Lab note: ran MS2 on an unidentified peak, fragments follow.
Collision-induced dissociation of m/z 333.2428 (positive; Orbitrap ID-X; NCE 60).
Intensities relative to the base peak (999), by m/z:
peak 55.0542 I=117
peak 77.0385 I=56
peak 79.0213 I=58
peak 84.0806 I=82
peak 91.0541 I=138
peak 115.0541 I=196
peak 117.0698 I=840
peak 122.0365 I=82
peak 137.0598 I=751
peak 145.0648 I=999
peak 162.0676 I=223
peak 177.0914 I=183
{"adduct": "[M+H-H2O]+", "neutral_mass": "350.2457", "precursor_ion": "C21H33O3+", "fragments": "162.0676 C10H10O2+; 145.0648 C10H9O+; 137.0598 C8H9O2+; 117.0698 C9H9+; 115.0541 C9H7+", "diagnostic_ions": "91.0541 = benzyl/tropylium; 77.0385 = phenyl", "formula": "C21H34O4", "rdbe": "5", "class": "Phenols / Methoxyphenols", "np_class": "Polyketides / Aromatic polyketides", "groups": "ketone; phenol; alcohol; methoxy; benzene ring; long alkyl chain", "smiles": "CCCCCCCCCC(O)CC(=O)CCc1ccc(O)c(OC)c1", "name": "10-Gingerol", "main_family": "Zingiberaceae"}
